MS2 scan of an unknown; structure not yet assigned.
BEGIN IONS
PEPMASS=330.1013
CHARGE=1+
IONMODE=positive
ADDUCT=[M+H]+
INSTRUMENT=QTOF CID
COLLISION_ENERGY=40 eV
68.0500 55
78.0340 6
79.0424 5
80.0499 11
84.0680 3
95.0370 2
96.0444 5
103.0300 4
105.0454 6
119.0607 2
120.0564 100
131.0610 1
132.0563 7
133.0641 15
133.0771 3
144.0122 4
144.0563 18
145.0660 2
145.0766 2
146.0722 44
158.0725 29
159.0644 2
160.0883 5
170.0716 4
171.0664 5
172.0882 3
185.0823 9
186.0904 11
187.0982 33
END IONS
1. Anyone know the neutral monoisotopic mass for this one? 329.0946
2. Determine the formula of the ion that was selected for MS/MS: C15H16N5O2S+
3. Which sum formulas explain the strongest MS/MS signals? 187.0982 C10H11N4+; 185.0823 C10H9N4+; 158.0725 C9H8N3+; 146.0722 C8H8N3+; 144.0563 C8H6N3+; 120.0564 C6H6N3+; 80.0499 C5H6N+; 68.0500 C4H6N+
4. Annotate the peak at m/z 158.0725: C9H8N3+
5. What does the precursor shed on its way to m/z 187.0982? C5H5NO2S
6. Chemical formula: C15H15N5O2S
7. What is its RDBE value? 11
8. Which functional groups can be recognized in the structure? aniline nitrogen, nitrile, sulfonamide, pyridine, piperazine
9. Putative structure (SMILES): N#Cc1cccnc1N1CCN(S(=O)(=O)c2cccnc2)CC1
